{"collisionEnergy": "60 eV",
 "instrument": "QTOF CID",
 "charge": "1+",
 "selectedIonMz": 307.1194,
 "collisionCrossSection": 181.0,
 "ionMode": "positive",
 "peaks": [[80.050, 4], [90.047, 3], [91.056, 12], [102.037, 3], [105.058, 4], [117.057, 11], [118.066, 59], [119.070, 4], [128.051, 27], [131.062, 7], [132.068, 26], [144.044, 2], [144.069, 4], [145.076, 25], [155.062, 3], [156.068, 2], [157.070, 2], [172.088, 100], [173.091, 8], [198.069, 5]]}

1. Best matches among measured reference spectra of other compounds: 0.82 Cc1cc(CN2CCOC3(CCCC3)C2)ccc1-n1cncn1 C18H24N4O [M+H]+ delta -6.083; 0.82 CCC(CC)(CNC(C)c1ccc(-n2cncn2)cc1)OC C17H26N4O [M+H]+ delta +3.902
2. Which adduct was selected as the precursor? [M+H]+
3. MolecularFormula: C17H14N4O2
4. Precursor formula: C17H15N4O2+
5. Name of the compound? 6-methyl-2-oxo-N-[4-(pyrimidin-5-yl)phenyl]-1,2-dihydropyridine-3-carboxamide
6. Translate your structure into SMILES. Cc1ccc(C(=O)Nc2ccc(-c3cncnc3)cc2)c(=O)[nH]1
